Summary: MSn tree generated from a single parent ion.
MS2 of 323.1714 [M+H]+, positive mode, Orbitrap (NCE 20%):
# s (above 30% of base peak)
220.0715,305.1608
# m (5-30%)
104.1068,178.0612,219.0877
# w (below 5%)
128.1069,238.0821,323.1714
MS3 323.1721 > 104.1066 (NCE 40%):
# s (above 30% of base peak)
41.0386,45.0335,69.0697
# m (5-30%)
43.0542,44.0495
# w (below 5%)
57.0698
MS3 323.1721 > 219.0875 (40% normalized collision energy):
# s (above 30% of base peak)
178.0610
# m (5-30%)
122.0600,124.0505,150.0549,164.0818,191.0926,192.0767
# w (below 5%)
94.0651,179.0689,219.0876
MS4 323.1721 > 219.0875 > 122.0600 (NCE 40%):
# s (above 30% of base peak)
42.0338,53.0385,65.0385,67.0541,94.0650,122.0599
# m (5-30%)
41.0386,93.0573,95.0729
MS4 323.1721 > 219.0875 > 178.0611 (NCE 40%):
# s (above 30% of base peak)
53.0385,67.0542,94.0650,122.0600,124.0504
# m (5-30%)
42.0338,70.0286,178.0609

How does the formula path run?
C15H23N4O4+ -(C10H9N3O3)-> C5H14NO+
C15H23N4O4+ -(C5H12O2)-> C10H11N4O2+ -(C3H3N3O)-> C7H8NO+
C15H23N4O4+ -(C5H12O2)-> C10H11N4O2+ -(C2H3N)-> C8H8N3O2+
Neutral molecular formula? C15H22N4O4
Annotated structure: Cc1[nH]c2cc(=O)[nH]n2c(=O)c1CCC(=O)NC(CO)C(C)C
